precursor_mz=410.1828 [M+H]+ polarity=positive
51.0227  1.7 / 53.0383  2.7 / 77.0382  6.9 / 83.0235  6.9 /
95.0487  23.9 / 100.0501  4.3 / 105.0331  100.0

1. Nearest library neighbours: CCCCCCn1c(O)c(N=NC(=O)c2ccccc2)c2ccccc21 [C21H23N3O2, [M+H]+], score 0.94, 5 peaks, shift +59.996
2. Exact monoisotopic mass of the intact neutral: 409.1750
3. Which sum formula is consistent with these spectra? C21H23N5O4
4. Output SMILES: CCOc1cc(Nc2nc(=O)[nH]nc2C)c(OCC)cc1NC(=O)c1ccccc1
5. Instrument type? Orbitrap ID-X
6. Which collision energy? NCE 60
